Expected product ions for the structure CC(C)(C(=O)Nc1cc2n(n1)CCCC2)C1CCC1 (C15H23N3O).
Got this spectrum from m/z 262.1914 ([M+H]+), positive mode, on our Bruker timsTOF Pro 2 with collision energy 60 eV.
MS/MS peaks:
77.039 66 C6H5+
79.029 43 C4H3N2+
80.050 52 C5H6N+
84.056 43
94.065 95 C6H8N+
96.056 999 C4H6N3+
106.040 313 C5H4N3+
109.064 66 C7H9O+
110.072 59 C5H8N3+
121.076 88 C7H9N2+
122.035 411 C5H4N3O+
136.087 125 C7H10N3+
137.095 88
138.103 428 C7H12N3+
148.088 385 C8H10N3+
164.082 73 C8H10N3O+
Collision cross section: 168.6
